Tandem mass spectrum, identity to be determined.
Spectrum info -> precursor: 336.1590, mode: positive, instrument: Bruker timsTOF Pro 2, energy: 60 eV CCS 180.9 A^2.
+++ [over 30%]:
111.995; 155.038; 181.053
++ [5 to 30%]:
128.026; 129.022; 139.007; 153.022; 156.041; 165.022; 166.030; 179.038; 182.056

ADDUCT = [M+H]+
FORMULA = C16H22ClN5O
SMILES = CN(CCC#N)C(=O)CCN1CCN(c2cc(Cl)ccn2)CC1
